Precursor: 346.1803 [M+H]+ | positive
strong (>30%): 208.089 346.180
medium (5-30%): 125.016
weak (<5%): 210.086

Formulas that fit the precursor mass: C16H23N7S (-1.6 ppm), C18H24ClN5 (+2.9 ppm), C13H24FN7OS (-4.9 ppm), C17H28ClNO4 (+6.8 ppm); 47 CHNOPSFCl formulas within 10 ppm. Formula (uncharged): C18H24ClN5. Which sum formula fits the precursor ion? C18H25ClN5+. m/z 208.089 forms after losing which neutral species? C6H10N4. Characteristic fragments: 125.016 = chlorobenzyl. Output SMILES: Clc1ccc(CN2CCC(NC3CCc4ncnn4C3)CC2)cc1. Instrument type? Bruker timsTOF Pro 2. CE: 20 eV. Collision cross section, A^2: 180.0.
